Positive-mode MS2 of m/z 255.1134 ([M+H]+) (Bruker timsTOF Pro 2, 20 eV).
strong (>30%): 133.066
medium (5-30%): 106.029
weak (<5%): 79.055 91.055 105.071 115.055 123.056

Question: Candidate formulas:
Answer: C6H16FN6O2P (+1.9 ppm), C12H15FN2O3 (-2.2 ppm), C15H14N2O2 (+2.3 ppm), C7H18N4O4S (+4.9 ppm), C8H11FN8O (+8.4 ppm); 18 CHNOPSFCl formulas within 10 ppm
Question: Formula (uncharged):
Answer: C15H14N2O2
Question: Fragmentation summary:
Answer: 133.066 C9H9O+, 123.056 C6H7N2O+, 106.029 C6H4NO+, 105.071 C8H9+
Question: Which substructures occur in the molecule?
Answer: alcohol, secondary amine, nitrile, benzene ring, furan
Question: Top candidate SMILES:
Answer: N#Cc1ccc(CNC2c3ccccc3CC2O)o1
